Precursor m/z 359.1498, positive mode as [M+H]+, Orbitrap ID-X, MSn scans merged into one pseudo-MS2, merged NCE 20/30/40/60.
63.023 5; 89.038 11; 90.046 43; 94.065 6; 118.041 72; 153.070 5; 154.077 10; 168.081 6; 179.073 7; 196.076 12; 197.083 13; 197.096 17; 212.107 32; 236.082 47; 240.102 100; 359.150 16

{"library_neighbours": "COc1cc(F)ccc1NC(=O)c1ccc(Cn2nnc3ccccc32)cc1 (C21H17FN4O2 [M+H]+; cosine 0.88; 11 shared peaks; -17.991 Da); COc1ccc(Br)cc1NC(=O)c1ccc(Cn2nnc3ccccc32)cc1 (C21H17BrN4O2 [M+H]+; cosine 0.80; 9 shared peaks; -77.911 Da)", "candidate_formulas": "C16H19ClN8 (+1.1 ppm), C21H18N4O2 (-1.3 ppm), C12H26N2O8S (+4.3 ppm); 41 CHNOPSFCl formulas within 5 ppm", "formula": "C21H18N4O2", "fragments": "240.102 C15H14NO2+, 236.082 C14H10N3O+, 212.107 C14H14NO+, 196.076 C13H10NO+, 179.073 C13H9N+, 118.041 C8H6O+, 90.046 C7H6+, 89.038 C7H5+", "rdbe": "15", "smiles": "COc1ccccc1NC(=O)c1ccc(Cn2nnc3ccccc32)cc1", "name": "4-(1H-1,2,3-benzotriazol-1-ylmethyl)-N-(2-methoxyphenyl)benzamide"}
